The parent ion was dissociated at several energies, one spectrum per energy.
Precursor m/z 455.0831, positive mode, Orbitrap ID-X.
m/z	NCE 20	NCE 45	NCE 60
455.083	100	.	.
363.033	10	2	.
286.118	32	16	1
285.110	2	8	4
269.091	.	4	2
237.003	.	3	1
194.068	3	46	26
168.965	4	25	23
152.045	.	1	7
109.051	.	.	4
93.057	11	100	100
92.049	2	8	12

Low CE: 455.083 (C20H20BrN6O2+) most intense. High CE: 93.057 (C6H7N+) most intense.
1. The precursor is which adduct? [M+H]+
2. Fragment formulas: 363.033 C14H14BrN5O2+; 286.118 C13H14N6O2+; 194.068 C7H8N5O2+; 168.965 C7H6Br+; 93.057 C6H7N+; 92.049 C6H6N+
3. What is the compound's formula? C20H19BrN6O2
4. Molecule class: Organoheterocyclic compounds > Imidazopyrimidines > Purines and purine derivatives
5. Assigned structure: Cn1c(=O)c2c(nc(NCc3cccnc3)n2Cc2cccc(Br)c2)n(C)c1=O
